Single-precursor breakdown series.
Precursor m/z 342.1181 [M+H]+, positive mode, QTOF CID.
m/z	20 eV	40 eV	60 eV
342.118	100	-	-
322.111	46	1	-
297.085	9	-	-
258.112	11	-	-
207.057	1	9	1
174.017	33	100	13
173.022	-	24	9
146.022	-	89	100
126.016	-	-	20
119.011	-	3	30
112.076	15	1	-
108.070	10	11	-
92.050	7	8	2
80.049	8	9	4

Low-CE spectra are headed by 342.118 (C14H15F3N5O2+); high-CE spectra are headed by 146.022 (C6H3F3N+).
Q: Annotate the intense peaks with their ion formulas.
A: 322.111 C14H14F2N5O2+, 174.017 C7H3F3NO+, 146.022 C6H3F3N+, 112.076 C6H10NO+
Q: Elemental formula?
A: C14H14F3N5O2
Q: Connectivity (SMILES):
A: FC(F)(F)c1cnccc1C(=O)N1CC(OC)C(c2c[nH]nn2)C1
Q: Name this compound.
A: 4-[(3S,4S)-3-methoxy-4-(1H-1,2,3-triazol-4-yl)pyrrolidine-1-carbonyl]-3-(trifluoromethyl)pyridine
